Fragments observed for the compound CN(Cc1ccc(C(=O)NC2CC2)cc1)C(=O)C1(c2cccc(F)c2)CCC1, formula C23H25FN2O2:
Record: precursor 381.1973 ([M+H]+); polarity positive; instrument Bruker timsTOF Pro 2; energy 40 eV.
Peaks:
strong (>30%): 324.1398 [C20H19FNO2+] 296.1094 [C18H15FNO2+] 268.1142 [C17H15FNO+] 149.0769 [C10H10F+]
medium (5-30%): 146.0974 146.0609 129.0705 121.0455 [C8H6F+] 109.0455 [C7H6F+]
weak (<5%): 211.0924 196.0688 148.0766
